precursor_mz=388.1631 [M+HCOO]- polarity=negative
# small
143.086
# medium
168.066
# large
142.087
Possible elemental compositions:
C17H21N5O3 (+1.3 ppm), C16H26ClN3O3 (-4.0 ppm), C9H26ClN9OS (-6.0 ppm), C11H26ClN5O5 (+7.7 ppm); 43 CHNOPSFCl formulas within 10 ppm
Predicted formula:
C17H21N5O3
Precursor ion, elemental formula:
C18H22N5O5-
Fragment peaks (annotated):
168.066 C8H10NO3-; 142.087 C7H12NO2-
Annotated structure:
O=C(Nc1ncn(Cc2ccccc2)n1)NC1CCC(C(=O)O)CC1
MS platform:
Bruker timsTOF Pro 2
Energy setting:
40 eV
CCS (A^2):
201.5
